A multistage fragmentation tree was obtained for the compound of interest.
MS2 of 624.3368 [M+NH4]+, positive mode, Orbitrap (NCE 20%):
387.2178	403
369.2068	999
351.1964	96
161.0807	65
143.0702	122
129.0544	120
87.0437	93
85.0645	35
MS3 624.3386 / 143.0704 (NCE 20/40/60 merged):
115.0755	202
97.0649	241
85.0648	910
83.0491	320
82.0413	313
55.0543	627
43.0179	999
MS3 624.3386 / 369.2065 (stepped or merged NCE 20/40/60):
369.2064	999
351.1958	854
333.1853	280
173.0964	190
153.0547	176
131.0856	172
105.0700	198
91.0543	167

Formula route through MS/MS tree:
C32H50NO11+, minus C25H39NO8 gives C7H11O3+
C32H50NO11+, minus C9H21NO7 gives C23H29O4+
What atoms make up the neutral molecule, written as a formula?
C32H46O11
What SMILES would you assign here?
C(C)(=O)OC1CC2(O)C(CCC3(C)C(C4=CC(=O)OC4)CCC32O)C2(C)CCC(OC3OC(C)C(O)C(OC)C3O)C=C12
